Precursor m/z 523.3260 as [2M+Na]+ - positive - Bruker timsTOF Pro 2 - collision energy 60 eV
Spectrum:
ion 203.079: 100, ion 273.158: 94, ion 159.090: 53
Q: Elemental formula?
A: C14H22N2O2
Q: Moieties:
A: ester; imidazole
Q: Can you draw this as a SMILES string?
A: Cc1nc(C(=O)OCC(C)(C)C)c2n1CCCC2
